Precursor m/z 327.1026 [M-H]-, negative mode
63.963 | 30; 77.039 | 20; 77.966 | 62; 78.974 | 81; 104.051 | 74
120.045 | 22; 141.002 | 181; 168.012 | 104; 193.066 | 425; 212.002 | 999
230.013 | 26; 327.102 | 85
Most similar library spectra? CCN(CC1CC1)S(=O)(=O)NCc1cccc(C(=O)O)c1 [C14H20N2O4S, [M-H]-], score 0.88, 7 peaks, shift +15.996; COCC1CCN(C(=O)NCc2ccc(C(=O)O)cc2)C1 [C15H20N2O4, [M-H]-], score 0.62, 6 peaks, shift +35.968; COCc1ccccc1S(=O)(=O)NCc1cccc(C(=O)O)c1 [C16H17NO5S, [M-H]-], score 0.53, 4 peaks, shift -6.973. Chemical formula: C14H20N2O5S. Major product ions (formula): 212.002 C8H6NO4S-; 168.012 C7H6NO2S-; 104.051 C7H6N-; 78.974 HNO2S-; 77.966 NO2S-; 63.963 O2S-. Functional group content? carboxylic acid, sulfonamide, benzene ring, morpholine. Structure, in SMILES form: CC1(C)CN(S(=O)(=O)NCc2cccc(C(=O)O)c2)CCO1. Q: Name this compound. 3-({[(2,2-dimethylmorpholin-4-yl)sulfonyl]amino}methyl)benzoic acid. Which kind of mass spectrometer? Bruker timsTOF Pro 2. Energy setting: stepped 20/40/60 eV. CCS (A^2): 174.2.
